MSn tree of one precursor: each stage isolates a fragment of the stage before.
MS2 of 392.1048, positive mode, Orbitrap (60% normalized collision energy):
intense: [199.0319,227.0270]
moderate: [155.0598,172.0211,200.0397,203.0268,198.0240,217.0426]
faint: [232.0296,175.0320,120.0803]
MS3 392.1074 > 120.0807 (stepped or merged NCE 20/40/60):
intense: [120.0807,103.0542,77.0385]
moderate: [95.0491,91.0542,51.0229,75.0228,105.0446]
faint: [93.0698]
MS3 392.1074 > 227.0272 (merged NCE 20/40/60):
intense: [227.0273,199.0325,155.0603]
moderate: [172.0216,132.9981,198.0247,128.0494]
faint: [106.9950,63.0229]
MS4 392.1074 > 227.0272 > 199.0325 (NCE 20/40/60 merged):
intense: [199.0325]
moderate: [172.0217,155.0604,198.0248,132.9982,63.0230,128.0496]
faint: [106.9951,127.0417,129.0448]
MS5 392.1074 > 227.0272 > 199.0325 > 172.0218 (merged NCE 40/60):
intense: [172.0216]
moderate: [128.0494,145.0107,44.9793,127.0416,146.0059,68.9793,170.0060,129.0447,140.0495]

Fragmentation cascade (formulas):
C21H18N3O3S+ -(C13H8N2O3S)-> C8H10N+
C21H18N3O3S+ -(C9H11NO2)-> C12H7N2OS+ -(CO)-> C11H7N2S+ -(CHN)-> C10H6NS+
- Which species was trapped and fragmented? [M+H]+
- Identify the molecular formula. C21H17N3O3S
- What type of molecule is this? Carboxylic acids and derivatives / Amino acids, peptides, and analogues
- Molecular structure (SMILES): O=C(NC(Cc1ccccc1)C(=O)O)c1ccc2nc(-n3cccc3)sc2c1
